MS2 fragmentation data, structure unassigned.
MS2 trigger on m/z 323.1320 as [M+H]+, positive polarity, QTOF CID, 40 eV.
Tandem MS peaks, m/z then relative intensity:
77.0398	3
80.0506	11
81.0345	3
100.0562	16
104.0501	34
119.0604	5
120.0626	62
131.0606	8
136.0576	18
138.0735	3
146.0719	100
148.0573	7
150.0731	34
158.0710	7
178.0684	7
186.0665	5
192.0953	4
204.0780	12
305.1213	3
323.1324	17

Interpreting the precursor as [M+H]+ gives M = 323.1320 - 1.0073, i.e. 322.1247 Da.
At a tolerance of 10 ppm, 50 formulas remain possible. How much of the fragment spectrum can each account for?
C8H16F2N10S -0.3 ppm, 92%
C10H14N10O3 -1.0 ppm, 93%
C15H16F2N4O2 +1.8 ppm, 100%
C8H13F3N10O +6.6 ppm, 96%
Final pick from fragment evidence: C15H16F2N4O2, at +1.8 ppm, RDBE 9.
Consistent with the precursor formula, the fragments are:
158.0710 C9H8N3+, loss of C6H9F2NO2
150.0731 C6H10F2NO+, loss of C9H7N3O
148.0573 C6H8F2NO+, loss of C9H9N3O
136.0576 C5H8F2NO+, loss of C10H9N3O
120.0626 C5H8F2N+, loss of C10H9N3O2
104.0501 C4H7FNO+, loss of C11H10FN3O
100.0562 C5H7FN+, loss of C10H10FN3O2
Give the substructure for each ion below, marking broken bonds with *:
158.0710 *Cn1cnc(-c2ccccc2)n1
136.0576 *N1CC(F)(F)CC1CO
120.0626 *CC1CC(F)(F)CN1*
Which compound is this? 1-[4,4-difluoro-2-(hydroxymethyl)pyrrolidin-1-yl]-2-(3-phenyl-1H-1,2,4-triazol-1-yl)ethan-1-one, C15H16F2N4O2, SMILES c1ccc(-c2ncn(CC(=O)N3CC(F)(F)CC3CO)n2)cc1.
